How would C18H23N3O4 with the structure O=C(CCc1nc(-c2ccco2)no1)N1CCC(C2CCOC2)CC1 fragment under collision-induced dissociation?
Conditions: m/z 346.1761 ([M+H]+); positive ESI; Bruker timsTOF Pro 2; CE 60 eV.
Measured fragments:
77.039|43 (C6H5+)
79.055|36 (C6H7+)
81.070|47 (C6H9+)
84.081|27 (C5H10N+)
91.055|40 (C7H7+)
93.071|56 (C7H9+)
95.086|31 (C7H11+)
100.040|18
109.102|31 (C8H13+)
110.097|20 (C7H12N+)
112.076|23 (C6H10NO+)
120.045|17
152.108|17 (C9H14NO+)
154.123|26 (C9H16NO+)
156.139|100 (C9H18NO+)
210.150|43 (C12H20NO2+)
